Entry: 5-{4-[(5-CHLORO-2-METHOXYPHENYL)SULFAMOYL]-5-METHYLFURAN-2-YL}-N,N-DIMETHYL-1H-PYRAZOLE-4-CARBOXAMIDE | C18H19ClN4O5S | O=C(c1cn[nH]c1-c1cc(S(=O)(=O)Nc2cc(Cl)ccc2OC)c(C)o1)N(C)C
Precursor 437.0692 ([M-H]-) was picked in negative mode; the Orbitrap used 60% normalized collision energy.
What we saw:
strong (>30%): 140.998 156.021 172.027
medium (5-30%): 217.085 145.040 216.077 218.092 144.032
weak (<5%): 174.066 232.072 202.061 138.066 176.082 79.018 136.050 108.032
